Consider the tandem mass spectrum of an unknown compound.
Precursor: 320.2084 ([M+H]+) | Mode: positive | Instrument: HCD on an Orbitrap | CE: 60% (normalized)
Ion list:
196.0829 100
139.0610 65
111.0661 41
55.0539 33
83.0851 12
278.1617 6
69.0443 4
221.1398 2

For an [M+H]+ ion, the uncharged species has mass 320.2084 - 1.0073 = 319.2011 Da.
6 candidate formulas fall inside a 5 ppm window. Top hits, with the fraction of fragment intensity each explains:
C16H25N5O2 +0.9 ppm, 100%
C16H33NOS2 +2.4 ppm, 83%
C11H26ClN9 +3.6 ppm, 73%
Given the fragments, C16H25N5O2 is the most plausible formula (+0.9 ppm; RDBE 7).
Breaking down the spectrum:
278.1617 C13H20N5O2+, loss of propene (C3H6)
196.0829 C7H10N5O2+, loss of C9H16
83.0851 C6H11+, loss of C10H15N5O2
55.0539 C4H7+, loss of C12H19N5O2
Our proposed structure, CC(C)n1c(NC2CCCCC2)nc2c1c(=O)n(C)c(=O)n2C, matches the formula C16H25N5O2.
